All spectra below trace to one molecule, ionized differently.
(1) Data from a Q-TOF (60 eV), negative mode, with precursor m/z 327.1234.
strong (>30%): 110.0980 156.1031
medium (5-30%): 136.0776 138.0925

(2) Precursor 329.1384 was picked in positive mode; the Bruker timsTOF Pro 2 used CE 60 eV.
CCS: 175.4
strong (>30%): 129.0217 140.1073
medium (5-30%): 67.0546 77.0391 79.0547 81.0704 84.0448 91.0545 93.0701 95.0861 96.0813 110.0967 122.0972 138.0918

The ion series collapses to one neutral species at 328.1307 from 327.1234 as [M-H]-, 328.1311 from 329.1384 as [M+H]+.
Formula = C14H21ClN4O3
Fragments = from the [M-H]- precursor, 156.1031 C8H14NO2-; 138.0925 C8H12NO-; 136.0776 C8H10NO-; 110.0980 C7H12N-
Name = 3-(1-{[(4-chloro-1-methyl-1H-pyrazol-3-yl)methyl]carbamoyl}piperidin-2-yl)propanoic acid
Smiles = Cn1cc(Cl)c(CNC(=O)N2CCCCC2CCC(=O)O)n1
